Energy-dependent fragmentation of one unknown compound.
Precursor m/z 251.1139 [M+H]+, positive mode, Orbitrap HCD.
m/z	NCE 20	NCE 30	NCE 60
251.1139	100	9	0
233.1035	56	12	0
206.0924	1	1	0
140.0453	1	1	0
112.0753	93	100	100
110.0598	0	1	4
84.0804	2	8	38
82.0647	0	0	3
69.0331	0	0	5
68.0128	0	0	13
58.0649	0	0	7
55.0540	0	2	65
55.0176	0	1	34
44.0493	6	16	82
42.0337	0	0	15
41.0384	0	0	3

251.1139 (C11H15N4O3+) dominates at low energy and 112.0753 (C6H10NO+) at high energy.
Fragments: 233.1035 C11H13N4O2+; 112.0753 C6H10NO+; 84.0804 C5H10N+; 68.0128 C3H2NO+; 55.0540 C4H7+; 55.0176 C3H3O+; 44.0493 C2H6N+; 42.0337 C2H4N+
Formula: C11H14N4O3
Smiles: O=C(NCC1CCN(C)C1=O)c1cc(=O)[nH]cn1
